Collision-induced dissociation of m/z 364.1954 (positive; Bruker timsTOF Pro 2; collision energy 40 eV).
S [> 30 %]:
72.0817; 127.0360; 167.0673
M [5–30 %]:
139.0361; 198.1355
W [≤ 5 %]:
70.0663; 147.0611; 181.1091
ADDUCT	[M+H]+
NEUTRAL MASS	363.1871
FORMULA	C18H23F2N5O
RDBE	9
GROUPS	tertiary amine, urea, benzene ring, pyrazole, aryl fluoride
SMILES	CN(C)CCn1ccc(NC(=O)NC2(c3c(F)cccc3F)CCC2)n1
